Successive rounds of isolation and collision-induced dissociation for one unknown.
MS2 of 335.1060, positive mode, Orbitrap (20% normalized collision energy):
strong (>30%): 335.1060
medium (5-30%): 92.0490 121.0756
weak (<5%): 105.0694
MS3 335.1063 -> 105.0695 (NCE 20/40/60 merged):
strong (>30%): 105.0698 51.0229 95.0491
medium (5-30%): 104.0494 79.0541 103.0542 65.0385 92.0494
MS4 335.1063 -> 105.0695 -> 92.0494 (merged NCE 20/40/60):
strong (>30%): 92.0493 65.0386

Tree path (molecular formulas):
C16H19N2O4S+ -(C8H10N2O4S)-> C8H9+
1. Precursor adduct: [M+H]+
2. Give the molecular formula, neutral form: C16H18N2O4S
3. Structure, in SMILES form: CCc1ccccc1S(=O)(=O)N(CC(=O)O)Cc1cccnc1
